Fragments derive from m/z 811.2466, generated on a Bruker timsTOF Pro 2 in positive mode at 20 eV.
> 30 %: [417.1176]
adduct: [2M+Na]+
formula: C20H18N4O5
